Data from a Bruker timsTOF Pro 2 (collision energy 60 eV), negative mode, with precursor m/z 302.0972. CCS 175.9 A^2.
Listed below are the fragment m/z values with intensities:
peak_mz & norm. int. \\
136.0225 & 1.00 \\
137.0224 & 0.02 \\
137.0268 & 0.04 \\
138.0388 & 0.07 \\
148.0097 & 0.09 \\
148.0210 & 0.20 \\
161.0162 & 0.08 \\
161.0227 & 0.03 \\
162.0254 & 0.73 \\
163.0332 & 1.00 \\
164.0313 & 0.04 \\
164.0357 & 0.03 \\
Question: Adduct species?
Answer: [M-H]-
Question: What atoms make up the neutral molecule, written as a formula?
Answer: C15H17N3O2S
Question: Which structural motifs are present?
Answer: amide; lactam; benzene ring; thiazole
Question: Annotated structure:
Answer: Cc1ccc2nc(NC(=O)C3CCCCC(=O)N3)sc2c1
